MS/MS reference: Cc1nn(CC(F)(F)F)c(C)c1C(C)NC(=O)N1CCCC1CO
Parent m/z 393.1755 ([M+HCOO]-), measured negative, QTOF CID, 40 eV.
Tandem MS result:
98.0605, 0.06 "C5H8NO-"
100.0757, 0.13 "C5H10NO-"
143.0441, 0.02
143.0826, 0.76 "C6H11N2O2-"
161.0738, 0.04
163.0688, 0.32
184.0736, 0.05
203.0790, 0.03
327.1626, 1.00 "C15H21F2N4O2-"
328.1614, 0.02
347.1758, 0.03
